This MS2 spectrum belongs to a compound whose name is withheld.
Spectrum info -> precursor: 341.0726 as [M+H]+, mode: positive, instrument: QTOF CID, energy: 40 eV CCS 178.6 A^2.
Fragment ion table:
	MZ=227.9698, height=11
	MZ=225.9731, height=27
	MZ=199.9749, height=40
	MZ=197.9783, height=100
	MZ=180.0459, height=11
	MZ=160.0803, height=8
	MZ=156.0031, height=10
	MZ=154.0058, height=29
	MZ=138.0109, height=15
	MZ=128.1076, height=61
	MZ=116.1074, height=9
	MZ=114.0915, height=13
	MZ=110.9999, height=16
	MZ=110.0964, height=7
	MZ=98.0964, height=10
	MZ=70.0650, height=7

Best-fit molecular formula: C15H17ClN2O3S. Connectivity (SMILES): CC1CN(C(=O)CSc2nc3cc(Cl)ccc3o2)CC(C)O1.
